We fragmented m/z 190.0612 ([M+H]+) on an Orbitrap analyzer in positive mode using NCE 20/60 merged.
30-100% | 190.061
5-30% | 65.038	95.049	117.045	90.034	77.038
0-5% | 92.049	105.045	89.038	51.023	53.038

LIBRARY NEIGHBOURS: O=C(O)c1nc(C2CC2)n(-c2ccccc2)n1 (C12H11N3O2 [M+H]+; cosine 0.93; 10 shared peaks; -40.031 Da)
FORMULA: C9H7N3O2
PRECURSOR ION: C9H8N3O2+
GROUPS: carboxylic acid; benzene ring
SMILES: O=C(O)c1ncn(-c2ccccc2)n1
